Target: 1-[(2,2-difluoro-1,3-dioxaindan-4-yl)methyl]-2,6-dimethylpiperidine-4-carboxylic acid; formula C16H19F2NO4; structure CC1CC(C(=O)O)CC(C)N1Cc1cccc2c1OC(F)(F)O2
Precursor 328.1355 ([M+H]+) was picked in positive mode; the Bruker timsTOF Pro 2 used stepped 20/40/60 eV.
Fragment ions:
# Big peaks (> 30 %)
105.034 [C7H5O+] 171.026 [C8H5F2O2+] 328.137 [C16H20F2NO4+]
# Mid-size peaks (5–30 %)
77.039
# Small peaks (≤ 5 %)
110.097 [C7H12N+] 156.102 [C8H14NO2+]
